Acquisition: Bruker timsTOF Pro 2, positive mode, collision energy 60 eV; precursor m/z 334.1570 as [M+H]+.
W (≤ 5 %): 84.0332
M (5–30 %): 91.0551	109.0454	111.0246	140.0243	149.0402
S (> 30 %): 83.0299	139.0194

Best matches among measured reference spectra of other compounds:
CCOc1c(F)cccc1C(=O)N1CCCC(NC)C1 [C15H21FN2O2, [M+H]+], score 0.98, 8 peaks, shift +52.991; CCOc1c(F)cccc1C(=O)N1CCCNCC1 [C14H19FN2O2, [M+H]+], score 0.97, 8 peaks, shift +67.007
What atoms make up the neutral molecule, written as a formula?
C17H20FN3O3
Which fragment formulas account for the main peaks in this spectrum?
149.0402 C9H6FO+; 139.0194 C7H4FO2+; 111.0246 C6H4FO+; 109.0454 C7H6F+; 83.0299 C5H4F+
Signature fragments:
109.0454 = fluorobenzyl
Elucidated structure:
CCOc1c(F)cccc1C(=O)Nc1cc(C2CCOCC2)[nH]n1
